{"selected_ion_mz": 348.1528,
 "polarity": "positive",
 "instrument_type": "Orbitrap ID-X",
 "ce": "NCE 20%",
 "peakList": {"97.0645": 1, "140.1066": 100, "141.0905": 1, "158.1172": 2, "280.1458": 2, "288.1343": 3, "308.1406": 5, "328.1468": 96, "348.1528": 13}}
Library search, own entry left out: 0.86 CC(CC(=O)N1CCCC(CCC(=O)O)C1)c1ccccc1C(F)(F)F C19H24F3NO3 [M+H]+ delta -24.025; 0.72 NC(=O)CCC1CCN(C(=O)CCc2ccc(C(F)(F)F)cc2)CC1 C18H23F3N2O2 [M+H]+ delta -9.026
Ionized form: [M+H]+
Write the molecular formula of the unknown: C15H20F3N3O3
Parent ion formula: C15H21F3N3O3+
Neutral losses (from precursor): FH (hydrogen fluoride) to 328.1468
What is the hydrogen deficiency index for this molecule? 6
Write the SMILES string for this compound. Cn1cc(CC(=O)N2CCCC(CCC(=O)O)C2)c(C(F)(F)F)n1
